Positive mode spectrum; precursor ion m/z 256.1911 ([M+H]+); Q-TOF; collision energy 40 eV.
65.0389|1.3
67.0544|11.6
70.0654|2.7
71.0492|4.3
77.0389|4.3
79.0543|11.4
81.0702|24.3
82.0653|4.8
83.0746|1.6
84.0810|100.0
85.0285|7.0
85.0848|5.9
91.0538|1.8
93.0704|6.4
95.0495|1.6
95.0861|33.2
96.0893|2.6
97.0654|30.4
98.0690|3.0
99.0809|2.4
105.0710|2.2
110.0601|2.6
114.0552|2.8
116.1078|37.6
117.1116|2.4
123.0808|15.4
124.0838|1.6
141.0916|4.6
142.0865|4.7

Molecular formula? C14H25NO3. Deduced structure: COC1CCN(C(=O)CCC2CCCCO2)CC1. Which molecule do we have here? 1-(4-methoxypiperidin-1-yl)-3-(oxan-2-yl)propan-1-one.
